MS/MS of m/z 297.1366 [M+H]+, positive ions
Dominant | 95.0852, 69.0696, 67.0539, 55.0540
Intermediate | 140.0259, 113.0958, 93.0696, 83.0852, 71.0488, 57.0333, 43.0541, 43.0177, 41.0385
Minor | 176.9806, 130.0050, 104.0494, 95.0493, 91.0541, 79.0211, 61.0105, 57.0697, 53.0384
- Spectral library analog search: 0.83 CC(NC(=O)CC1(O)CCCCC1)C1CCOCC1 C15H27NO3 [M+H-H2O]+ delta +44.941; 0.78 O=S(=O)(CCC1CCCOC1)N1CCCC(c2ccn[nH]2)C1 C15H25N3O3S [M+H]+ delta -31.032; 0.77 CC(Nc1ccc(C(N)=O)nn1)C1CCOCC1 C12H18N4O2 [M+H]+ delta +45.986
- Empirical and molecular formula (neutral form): C15H21ClN2O2
- Assign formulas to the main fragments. 140.0259 C7H7ClN+, 95.0852 C7H11+, 83.0852 C6H11+, 71.0488 C4H7O+, 69.0696 C5H9+, 67.0539 C5H7+, 55.0540 C4H7+, 43.0177 C2H3O+
- Single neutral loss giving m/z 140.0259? C8H15NO2
- How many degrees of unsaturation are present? 6
- Which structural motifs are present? amide, pyridine, aryl chloride
- Molecular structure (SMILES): CCC1(C(=O)NC(C)c2ccc(Cl)cn2)CCOCC1
- Which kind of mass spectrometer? Orbitrap ID-X
- Which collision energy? NCE 60
